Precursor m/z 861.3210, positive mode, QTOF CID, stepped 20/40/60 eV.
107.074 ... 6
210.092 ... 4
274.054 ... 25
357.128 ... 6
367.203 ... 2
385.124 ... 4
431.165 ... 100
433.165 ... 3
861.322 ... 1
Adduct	[2M+H]+
Neutral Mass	430.1562
Formula	C22H26N2O5S
Smiles	C(=O)(OCC)C1CCN(C(=O)c2cccc(S(=O)(=O)N(C)c3ccccc3)c2)CC1
